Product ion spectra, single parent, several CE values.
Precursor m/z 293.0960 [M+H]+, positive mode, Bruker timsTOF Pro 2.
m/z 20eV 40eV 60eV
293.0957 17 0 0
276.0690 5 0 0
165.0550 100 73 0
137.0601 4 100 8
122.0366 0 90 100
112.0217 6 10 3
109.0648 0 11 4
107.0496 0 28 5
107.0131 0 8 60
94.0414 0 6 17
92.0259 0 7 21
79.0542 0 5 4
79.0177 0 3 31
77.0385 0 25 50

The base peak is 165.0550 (C9H9O3+) when the collision energy is low and 122.0366 (C7H6O2+) when it is high.
fragments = 165.0550 C9H9O3+; 137.0601 C8H9O2+; 122.0366 C7H6O2+; 112.0217 C5H6NS+; 109.0648 C7H9O+; 107.0496 C7H7O+; 94.0414 C6H6O+; 92.0259 C6H4O+
formula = C14H16N2O3S
smiles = COc1cc(OC)cc(C(=O)NCc2nc(C)cs2)c1
